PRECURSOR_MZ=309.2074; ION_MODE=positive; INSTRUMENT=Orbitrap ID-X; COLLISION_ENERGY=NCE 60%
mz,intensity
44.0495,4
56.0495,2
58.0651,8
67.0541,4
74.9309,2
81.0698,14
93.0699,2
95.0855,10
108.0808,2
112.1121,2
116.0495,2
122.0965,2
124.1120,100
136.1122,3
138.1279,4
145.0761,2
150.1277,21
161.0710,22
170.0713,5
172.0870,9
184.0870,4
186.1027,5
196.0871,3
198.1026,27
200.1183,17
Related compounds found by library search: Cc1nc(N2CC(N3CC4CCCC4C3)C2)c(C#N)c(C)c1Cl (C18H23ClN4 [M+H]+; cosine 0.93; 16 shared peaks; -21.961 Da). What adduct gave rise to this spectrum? [M+H]+. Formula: C19H24N4. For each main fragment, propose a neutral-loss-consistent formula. 198.1026 C12H12N3+; 150.1277 C10H16N+; 124.1120 C8H14N+. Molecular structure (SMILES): N#Cc1cc2c(nc1N1CC(N3CC4CCCC4C3)C1)CCC2.
